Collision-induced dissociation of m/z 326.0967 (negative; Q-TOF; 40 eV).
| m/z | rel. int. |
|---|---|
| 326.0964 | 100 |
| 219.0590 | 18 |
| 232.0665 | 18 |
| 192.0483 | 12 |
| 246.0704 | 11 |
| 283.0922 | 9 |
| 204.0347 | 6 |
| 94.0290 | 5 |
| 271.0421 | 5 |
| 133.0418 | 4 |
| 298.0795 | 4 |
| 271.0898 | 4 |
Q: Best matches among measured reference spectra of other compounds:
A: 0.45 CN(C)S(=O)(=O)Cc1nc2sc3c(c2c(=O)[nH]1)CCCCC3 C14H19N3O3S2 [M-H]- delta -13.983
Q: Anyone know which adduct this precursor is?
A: [M-H]-
Q: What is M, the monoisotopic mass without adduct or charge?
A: 327.1041
Q: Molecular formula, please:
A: C17H17N3O2S
Q: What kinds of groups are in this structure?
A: pyridine, thiophene, pyrimidine
Q: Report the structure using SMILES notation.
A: O=c1[nH]c(Cn2ccccc2=O)nc2sc3c(c12)CCCCC3
